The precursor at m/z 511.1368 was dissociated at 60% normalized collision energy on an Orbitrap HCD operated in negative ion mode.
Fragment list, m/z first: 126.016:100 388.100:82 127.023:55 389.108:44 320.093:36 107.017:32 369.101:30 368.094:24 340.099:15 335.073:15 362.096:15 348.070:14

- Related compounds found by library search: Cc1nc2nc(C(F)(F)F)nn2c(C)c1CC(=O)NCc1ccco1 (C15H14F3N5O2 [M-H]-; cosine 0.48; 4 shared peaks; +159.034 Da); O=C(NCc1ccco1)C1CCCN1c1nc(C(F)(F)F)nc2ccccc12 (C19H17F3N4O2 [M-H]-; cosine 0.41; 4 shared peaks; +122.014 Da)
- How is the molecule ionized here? [M-H]-
- Candidate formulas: C24H22F2N6O3S (-0.3 ppm), C26H32Cl2FO3P (-1.8 ppm), C20H30F2N2O7S2 (-4.2 ppm), C30H23F2N2O2P (-4.8 ppm); 250 CHNOPSFCl formulas within 5 ppm
- MolecularFormula: C24H22F2N6O3S
- Product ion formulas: 348.070 C18H8F2N5O-; 126.016 C6H2F2N-; 107.017 C3H7O2S-
- Single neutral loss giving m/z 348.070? C6H13NO2S
- Anyone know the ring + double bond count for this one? 16
- Which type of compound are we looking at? Organic oxygen compounds > Organooxygen compounds > Carbonyl compounds
- Resolved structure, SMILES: CCN(C)S(=O)(=O)Nc1ccc(F)c(C(=O)c2c[nH]c3ncc(-c4cnc(C5CC5)nc4)cc23)c1F
